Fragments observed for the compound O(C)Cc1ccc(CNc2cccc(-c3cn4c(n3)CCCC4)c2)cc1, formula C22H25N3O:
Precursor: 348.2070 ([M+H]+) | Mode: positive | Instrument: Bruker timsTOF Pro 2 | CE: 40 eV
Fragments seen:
"M/Z","RelativeIntensity","Annotation"
"105.0702","6","C8H9+"
"135.0806","7","C9H11O+"
"186.1156","13","C12H14N2+"
"197.1070","9","C13H13N2+"
"211.1109","6","C15H15O+"
"212.1182","19","C13H14N3+"
"213.1264","100",""
"226.1336","5","C14H16N3+"
"314.1652","5","C21H20N3+"
"315.1713","5","C21H21N3+"
"316.1814","93","C21H22N3+"
"348.2070","17","C22H26N3O+"
